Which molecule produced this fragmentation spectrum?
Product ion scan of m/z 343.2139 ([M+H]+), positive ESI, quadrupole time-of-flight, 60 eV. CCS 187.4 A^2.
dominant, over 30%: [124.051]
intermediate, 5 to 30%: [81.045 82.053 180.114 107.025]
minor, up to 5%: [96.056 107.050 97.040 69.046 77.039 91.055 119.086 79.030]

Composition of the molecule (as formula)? C19H26N4O2
Structure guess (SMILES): CCCCn1ncc(NC(=O)N2Cc3ccccc3OCC2C)c1C
